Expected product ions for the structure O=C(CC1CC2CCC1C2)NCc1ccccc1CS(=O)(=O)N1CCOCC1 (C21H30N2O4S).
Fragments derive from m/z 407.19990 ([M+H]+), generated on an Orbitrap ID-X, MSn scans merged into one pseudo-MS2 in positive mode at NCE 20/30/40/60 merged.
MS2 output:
STRONG (above 30% of base peak) at m/z 120.08053 [C8H10N+]; 256.16953 [C17H22NO+].
MEDIUM (5-30%) at m/z 67.05400 [C5H7+]; 88.07538 [C4H10NO+]; 91.05409 [C7H7+]; 93.06970 [C7H9+]; 95.04902; 109.10093 [C8H13+].
